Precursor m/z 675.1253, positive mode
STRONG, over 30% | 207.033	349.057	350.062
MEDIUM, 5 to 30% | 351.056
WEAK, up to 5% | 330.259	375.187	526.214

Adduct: [2M+Na]+
Neutral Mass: 326.0683
Formula: C15H11ClN6O
Instrument: Bruker timsTOF Pro 2
Collision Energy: 60 eV
Ccs: 237.3
